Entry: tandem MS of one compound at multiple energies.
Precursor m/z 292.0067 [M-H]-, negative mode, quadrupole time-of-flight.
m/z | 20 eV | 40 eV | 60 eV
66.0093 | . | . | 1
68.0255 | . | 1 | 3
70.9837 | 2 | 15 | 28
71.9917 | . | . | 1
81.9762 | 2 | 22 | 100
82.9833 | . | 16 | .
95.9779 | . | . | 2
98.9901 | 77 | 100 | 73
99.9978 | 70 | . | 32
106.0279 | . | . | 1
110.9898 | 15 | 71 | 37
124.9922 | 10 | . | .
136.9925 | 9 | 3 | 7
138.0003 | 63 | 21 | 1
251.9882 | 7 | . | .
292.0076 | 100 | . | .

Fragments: 99.9978 C2H2N3S-
Formula: C11H8ClN5OS
Smiles: c1cc(-c2nnc(CSc3nnc[nH]3)o2)ccc1Cl
Name: 2-(4-chlorophenyl)-5-[(4H-1,2,4-triazol-3-ylsulfanyl)methyl]-1,3,4-oxadiazole
